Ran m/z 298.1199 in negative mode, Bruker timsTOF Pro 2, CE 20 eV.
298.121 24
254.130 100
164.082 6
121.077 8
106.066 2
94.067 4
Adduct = [M-H]-
Neutral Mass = 299.1270
Candidate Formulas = C16H17N3O3 (+0.6 ppm), C12H21F3NO2P (+3.3 ppm), C14H22NO4P (-4.9 ppm), C11H17F4N3O2 (+5.0 ppm), C11H23F2N3S2 (-9.9 ppm); 32 CHNOPSFCl formulas within 10 ppm
Formula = C16H17N3O3
Fragments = 254.130 C15H16N3O-; 164.082 C8H10N3O-; 121.077 C7H9N2-
Groups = carboxylic acid, amide, benzene ring, pyrazole
Smiles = O=C(O)c1cc(NC(=O)c2c(C3CC3)cnn2C)ccc1C
